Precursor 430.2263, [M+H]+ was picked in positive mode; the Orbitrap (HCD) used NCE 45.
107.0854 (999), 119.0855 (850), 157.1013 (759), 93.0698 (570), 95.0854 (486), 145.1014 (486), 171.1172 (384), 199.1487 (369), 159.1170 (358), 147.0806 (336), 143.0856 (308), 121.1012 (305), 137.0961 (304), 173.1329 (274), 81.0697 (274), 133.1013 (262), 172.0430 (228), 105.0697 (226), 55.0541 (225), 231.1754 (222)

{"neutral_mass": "429.2185", "candidate_formulas": "C21H35NO6S (+1.2 ppm), C20H25F2N9 (-2.5 ppm), C14H33ClFN9OS (-2.6 ppm), C16H36ClN5O4S (+3.2 ppm); 44 CHNOPSFCl formulas within 5 ppm", "formula": "C21H35NO6S", "precursor_ion": "C21H36NO6S+", "rdbe": "5", "smiles": "COC1C=CC(C)(O)C(SCC(N)C(=O)O)CC(=O)OC(C)C(C)CCC=C1C"}
